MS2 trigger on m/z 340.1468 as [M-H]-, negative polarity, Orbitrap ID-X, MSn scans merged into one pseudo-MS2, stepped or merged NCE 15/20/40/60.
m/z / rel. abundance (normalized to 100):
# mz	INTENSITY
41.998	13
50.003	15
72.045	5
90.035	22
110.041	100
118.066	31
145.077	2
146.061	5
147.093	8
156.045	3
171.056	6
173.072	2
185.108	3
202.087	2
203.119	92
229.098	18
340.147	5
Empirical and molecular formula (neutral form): C19H20FN3O2. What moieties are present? amide, urea, benzene ring, aryl fluoride. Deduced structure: O=C(CC)N1CCc2ccc(NC(=O)Nc3ccccc3F)cc2C1.
